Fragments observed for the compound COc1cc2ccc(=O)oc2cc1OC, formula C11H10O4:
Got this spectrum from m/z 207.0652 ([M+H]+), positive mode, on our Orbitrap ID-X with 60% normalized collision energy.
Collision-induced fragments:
(91.054,501), (107.049,999), (118.041,188) = C8H6O+, (119.049,196) = C8H7O+, (135.044,324) = C8H7O2+, (136.052,197), (146.036,436) = C9H6O2+, (148.052,200) = C9H8O2+, (151.075,732), (163.039,698) = C9H7O3+, (191.034,918) = C10H7O4+
